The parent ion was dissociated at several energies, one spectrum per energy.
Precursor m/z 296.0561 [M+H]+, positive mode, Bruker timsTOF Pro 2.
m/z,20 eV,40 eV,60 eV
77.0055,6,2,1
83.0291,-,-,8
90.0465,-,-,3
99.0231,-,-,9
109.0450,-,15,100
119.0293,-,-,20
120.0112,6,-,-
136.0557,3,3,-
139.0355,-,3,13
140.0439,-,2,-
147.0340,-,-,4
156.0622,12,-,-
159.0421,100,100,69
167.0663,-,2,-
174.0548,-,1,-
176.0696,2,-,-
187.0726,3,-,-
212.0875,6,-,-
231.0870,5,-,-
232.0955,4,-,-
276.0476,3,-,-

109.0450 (C7H6F+) becomes the base peak at high energy, while 159.0421 (C8H6F3+) holds that role at low energy.
- Major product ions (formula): 159.0421 C8H6F3+, 139.0355 C8H5F2+, 119.0293 C8H4F+, 109.0450 C7H6F+
- So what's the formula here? C11H12F3NO3S
- Connectivity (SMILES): CC(C(N)=O)S(=O)(=O)Cc1cccc(C(F)(F)F)c1
